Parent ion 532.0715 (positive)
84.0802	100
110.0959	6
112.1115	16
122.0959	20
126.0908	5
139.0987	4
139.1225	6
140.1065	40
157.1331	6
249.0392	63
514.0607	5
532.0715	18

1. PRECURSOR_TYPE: [M+H]+
2. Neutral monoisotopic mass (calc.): 531.0631
3. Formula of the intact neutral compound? C21H21F3IN3O2
4. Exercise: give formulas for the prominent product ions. 249.0392 C13H6F3NO+, 157.1331 C8H17N2O+, 140.1065 C8H14NO+, 139.1225 C8H15N2+, 122.0959 C8H12N+, 112.1115 C7H14N+, 110.0959 C7H12N+, 84.0802 C5H10N+
5. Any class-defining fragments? 84.0802 = tetrahydropyridinium (piperidine type)
6. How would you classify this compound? Benzene and substituted derivatives / Benzoic acids and derivatives
7. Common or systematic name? Cobimetinib
8. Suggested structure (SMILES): C1N(C(=O)c2ccc(F)c(F)c2Nc2ccc(I)cc2F)CC1(O)C1CCCCN1
9. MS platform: Orbitrap ID-X
10. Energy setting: NCE 20
